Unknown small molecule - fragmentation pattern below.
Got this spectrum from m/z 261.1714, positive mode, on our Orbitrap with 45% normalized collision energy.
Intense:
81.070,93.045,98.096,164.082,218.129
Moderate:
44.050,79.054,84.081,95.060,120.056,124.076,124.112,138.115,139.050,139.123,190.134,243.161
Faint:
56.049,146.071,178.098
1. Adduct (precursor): [M+H]+
2. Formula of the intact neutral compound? C14H20N4O
3. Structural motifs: amide, tertiary amine, piperidine, piperazine, pyrimidine
4. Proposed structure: Cc1nccc(C(=O)N2CCN3CCCCC3C2)n1
